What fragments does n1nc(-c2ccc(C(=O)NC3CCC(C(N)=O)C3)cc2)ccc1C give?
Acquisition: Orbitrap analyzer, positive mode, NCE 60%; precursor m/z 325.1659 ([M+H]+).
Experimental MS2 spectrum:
69.070	2
115.054	6
129.033	16
168.068	5
169.076	100
171.091	3
197.071	47
